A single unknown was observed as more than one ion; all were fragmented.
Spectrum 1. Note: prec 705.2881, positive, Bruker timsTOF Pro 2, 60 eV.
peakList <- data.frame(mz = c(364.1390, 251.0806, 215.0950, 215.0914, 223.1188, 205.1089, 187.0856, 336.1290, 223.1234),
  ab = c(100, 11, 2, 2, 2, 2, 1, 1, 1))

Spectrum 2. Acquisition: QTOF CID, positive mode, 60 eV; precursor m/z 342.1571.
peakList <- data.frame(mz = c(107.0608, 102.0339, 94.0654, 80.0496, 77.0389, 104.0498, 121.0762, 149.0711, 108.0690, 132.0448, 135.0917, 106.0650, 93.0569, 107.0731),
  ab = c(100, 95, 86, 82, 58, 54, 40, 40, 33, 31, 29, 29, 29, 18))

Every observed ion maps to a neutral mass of 341.1494 from 705.2881 as [2M+Na]+; 341.1498 from 342.1571 as [M+H]+.
1. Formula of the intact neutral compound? C17H19N5O3
2. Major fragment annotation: from the [M+H]+ precursor, 107.0608 C6H7N2+, 102.0339 C7H4N+, 94.0654 C6H8N+, 80.0496 C5H6N+, 77.0389 C6H5+
3. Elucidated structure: COC1CN(C(=O)COc2ccccc2C#N)CC1c1cn(C)nn1
